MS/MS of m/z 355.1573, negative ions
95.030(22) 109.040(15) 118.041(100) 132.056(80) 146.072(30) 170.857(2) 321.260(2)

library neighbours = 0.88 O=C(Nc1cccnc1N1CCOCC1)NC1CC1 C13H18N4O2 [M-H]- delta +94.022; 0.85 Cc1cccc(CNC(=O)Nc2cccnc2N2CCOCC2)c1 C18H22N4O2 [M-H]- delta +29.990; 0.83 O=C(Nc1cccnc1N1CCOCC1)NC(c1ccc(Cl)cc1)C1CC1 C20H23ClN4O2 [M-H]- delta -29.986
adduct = [M-H]-
candidate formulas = C19H21FN4O2 (-0.8 ppm), C11H23ClF2N8O (-1.6 ppm), C22H28S2 (+3.7 ppm), C17H26FN2O3P (-5.4 ppm), C18H26ClFN2O2 (-5.9 ppm); 58 CHNOPSFCl formulas within 10 ppm
formula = C19H21FN4O2
name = 3-[(1R,2S)-2-(3-fluorophenyl)cyclopropyl]-1-[2-(morpholin-4-yl)pyridin-3-yl]urea
smiles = O=C(Nc1cccnc1N1CCOCC1)NC1CC1c1cccc(F)c1
instrument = Bruker timsTOF Pro 2
collision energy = 60 eV
ccs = 200.6
